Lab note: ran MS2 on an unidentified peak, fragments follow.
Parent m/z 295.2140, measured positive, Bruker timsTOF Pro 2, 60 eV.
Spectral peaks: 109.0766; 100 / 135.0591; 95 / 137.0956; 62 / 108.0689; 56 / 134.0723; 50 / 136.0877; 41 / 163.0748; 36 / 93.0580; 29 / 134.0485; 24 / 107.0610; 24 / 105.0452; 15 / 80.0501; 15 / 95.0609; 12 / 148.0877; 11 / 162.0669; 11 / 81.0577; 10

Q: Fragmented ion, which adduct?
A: [M+H]+
Q: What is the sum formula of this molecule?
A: C15H26N4O2
Q: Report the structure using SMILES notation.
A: Cc1ccc(NC(=O)NC(CO)C(C)(C)C)c(N(C)C)n1
